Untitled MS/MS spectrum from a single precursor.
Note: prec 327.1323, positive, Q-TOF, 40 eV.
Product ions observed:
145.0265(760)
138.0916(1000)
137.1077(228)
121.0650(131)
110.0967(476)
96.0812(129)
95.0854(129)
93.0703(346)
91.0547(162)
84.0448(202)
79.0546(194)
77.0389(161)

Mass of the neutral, [M+H]+ basis: 327.1323 - 1.0073 = 326.1250 Da
Accurate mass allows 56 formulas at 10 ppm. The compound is C16H17F3N2O2 (+2.5 ppm, 8 rings plus double bonds).
Top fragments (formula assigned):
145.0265 C7H4F3+, loss of C9H14N2O2
138.0916 C8H12NO+, loss of C8H6F3NO
137.1077 C8H13N2+, loss of C8H5F3O2
110.0967 C7H12N+, loss of C9H6F3NO2
93.0703 C7H9+, loss of C9H9F3N2O2
Matched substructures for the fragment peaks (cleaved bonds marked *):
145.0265 *Cc1cc(F)c(F)cc1F
138.0916 *C1CCC(=O)NC1C1CC1
Record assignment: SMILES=O=C(Cc1cc(F)c(F)cc1F)NC1CCC(=O)NC1C1CC1; formula=C16H17F3N2O2
This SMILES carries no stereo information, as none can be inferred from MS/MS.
